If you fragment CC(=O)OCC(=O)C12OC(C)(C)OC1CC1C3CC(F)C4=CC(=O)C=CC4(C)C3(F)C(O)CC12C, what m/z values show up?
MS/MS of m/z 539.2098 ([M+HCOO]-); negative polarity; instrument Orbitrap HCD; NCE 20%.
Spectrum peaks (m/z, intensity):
44.9976 85
355.1339 36
375.1399 100
473.1973 7
539.2089 6
